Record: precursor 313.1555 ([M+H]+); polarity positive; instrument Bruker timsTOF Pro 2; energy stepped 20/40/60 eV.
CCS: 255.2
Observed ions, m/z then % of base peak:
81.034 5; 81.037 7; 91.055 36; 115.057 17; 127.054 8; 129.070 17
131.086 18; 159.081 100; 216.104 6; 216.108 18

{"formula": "C18H20N2O3", "groups": "amide, benzene ring, furan", "name": "N-[(furan-2-yl)methyl]-2-[(5,6,7,8-tetrahydronaphthalen-2-yl)formamido]acetamide", "smiles": "O=C(CNC(=O)c1ccc2c(c1)CCCC2)NCc1ccco1"}
